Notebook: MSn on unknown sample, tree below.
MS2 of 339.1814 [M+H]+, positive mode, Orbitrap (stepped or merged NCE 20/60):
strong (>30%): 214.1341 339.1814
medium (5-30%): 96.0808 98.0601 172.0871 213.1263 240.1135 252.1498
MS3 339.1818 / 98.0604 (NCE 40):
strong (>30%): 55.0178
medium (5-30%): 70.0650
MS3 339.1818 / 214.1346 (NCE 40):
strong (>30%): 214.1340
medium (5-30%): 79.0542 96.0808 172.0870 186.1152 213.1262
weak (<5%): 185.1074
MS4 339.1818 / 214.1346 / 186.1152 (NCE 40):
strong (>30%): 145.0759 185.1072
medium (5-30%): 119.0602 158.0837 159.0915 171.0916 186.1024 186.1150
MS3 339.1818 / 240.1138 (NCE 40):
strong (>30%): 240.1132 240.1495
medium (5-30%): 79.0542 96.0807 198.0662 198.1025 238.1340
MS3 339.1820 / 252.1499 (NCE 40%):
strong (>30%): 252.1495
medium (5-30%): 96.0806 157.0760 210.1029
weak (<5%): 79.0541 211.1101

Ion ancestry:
C19H23N4O2+, minus C14H15N3O gives C5H8NO+
C19H23N4O2+, minus C6H7NO2 gives C13H16N3+, minus CH2N gives C12H14N2+
C19H23N4O2+, minus C5H9NO gives C14H14N3O+
C19H23N4O2+, minus C3H5NO2 gives C16H18N3+
FORMULA	C19H22N4O2
SMILES	c1cc(-c2ncc3n2CCCC3)ccc1NC(=O)C1CCCC(=O)N1
